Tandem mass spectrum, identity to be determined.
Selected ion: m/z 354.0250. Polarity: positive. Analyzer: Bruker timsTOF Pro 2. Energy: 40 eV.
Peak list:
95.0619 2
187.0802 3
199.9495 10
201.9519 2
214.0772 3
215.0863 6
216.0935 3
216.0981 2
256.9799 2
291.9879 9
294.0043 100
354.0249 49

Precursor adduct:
[M+H]+
Give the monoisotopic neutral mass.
353.0175
Assign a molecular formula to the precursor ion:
C14H14BrFN3O2+
Which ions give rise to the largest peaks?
294.0043 C12H10BrFN3+, 291.9879 C12H8BrFN3+, 216.0935 C12H11FN3+
Which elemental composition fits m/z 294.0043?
C12H10BrFN3+
Neutral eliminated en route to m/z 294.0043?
C2H4O2
Elemental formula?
C14H13BrFN3O2
Count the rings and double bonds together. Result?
9
Present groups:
ester, methoxy, benzene ring, aryl fluoride, aryl bromide
Which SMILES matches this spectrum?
c12nnc(-c3cc(F)ccc3Br)n1CCC(C(=O)OC)C2
Substance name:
methyl 3-(2-bromo-5-fluorophenyl)-5H,6H,7H,8H-[1,2,4]triazolo[4,3-a]pyridine-7-carboxylate
